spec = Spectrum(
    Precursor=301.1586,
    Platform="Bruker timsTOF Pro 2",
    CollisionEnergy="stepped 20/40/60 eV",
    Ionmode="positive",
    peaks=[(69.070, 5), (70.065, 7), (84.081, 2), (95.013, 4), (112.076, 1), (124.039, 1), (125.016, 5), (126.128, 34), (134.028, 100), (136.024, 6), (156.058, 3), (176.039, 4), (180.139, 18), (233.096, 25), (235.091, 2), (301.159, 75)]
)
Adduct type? [M+H]+. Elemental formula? C14H24N2O3S. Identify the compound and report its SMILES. CC(C1CC1)N(C(=O)CCN1CCCS1(=O)=O)C1CC1.
